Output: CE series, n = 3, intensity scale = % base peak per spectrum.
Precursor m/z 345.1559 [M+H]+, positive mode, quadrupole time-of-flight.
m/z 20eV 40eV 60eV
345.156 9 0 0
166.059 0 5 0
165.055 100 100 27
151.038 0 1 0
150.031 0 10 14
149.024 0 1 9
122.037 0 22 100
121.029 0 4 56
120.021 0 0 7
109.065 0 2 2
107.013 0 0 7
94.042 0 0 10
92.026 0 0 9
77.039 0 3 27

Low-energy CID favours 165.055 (C9H9O3+), whereas high-energy CID favours 122.037 (C5H4N3O+).
- Peak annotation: 165.055 C9H9O3+, 122.037 C5H4N3O+, 121.029 C7H5O2+, 94.042 C4H4N3+, 77.039 C6H5+
- Which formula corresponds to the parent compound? C17H20N4O4
- Annotation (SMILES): COc1cccc(C(=O)N2CCN(c3cc(O)ncn3)CC2)c1OC
